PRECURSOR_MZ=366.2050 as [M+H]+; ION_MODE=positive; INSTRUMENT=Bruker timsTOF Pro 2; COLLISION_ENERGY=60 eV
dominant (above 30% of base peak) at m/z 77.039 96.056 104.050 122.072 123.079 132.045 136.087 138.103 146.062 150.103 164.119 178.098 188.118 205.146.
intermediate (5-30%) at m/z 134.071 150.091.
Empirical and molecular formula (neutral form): C19H23N7O
Which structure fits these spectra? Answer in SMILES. O=C(Cn1nnc2ccccc21)N1CCCC1c1nnc2n1CCCCC2
